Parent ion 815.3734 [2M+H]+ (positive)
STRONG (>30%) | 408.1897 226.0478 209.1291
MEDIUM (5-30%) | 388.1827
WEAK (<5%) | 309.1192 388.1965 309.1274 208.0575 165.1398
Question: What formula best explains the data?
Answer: C21H24F3N3O2
Question: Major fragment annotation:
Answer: 408.1897 C21H25F3N3O2+, 388.1827 C21H24F2N3O2+, 226.0478 C11H7F3NO+
Question: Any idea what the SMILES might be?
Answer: Cn1c(C(=O)N2CCCC(N3CCCCC3=O)C2)cc2cc(C(F)(F)F)ccc21
Question: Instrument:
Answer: Bruker timsTOF Pro 2
Question: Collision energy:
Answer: 60 eV
Question: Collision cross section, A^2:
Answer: 270.1
